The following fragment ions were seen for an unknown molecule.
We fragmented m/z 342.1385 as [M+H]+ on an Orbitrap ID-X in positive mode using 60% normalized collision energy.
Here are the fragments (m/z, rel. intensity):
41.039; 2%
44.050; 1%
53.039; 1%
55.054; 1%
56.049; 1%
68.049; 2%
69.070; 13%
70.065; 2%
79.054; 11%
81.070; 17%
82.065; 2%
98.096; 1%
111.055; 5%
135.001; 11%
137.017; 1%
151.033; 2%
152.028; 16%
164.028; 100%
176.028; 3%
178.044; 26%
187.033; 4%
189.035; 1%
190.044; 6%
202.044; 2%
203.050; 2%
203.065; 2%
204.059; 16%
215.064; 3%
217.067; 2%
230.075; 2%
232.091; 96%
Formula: C17H19N5OS
Smiles: Cc1ccc(OCC2CCN(c3ncnc4sccc34)CC2)nn1
